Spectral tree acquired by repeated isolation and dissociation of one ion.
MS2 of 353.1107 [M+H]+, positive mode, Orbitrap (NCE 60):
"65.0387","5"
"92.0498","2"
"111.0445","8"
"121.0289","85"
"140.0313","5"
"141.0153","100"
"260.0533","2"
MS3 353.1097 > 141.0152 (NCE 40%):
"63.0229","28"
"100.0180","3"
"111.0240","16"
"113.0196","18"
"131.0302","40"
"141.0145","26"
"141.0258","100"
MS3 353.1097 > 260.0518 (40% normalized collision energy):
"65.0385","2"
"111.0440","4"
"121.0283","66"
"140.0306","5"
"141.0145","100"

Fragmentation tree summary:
C20H15F2N2O2+ -(C13H12N2O)-> C7H3F2O+
C20H15F2N2O2+ -(C6H7N)-> C14H8F2NO2+
1. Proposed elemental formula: C20H14F2N2O2
2. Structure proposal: O=C(Nc1ccccc1)c1ccc(NC(=O)c2cc(F)ccc2F)cc1
